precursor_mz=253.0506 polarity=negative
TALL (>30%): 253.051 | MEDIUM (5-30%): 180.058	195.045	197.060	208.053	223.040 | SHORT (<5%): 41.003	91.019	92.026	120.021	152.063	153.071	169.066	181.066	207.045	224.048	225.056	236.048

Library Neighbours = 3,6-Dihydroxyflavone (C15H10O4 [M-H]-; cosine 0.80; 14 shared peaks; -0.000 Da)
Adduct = [M-H]-
Formula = C15H10O4
Fragments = 208.053 C14H8O2-
Class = Phenylpropanoids and polyketides > Flavonoids
Np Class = Shikimates and Phenylpropanoids > Flavonoids > Flavonols
Smiles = Oc1c(-c2ccccc2)oc2cc(O)ccc2c1=O
Name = 3,7-dihydroxyflavone
Reported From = Zuccagnia punctata
Instrument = Orbitrap ID-X
Collision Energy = merged NCE 20/60
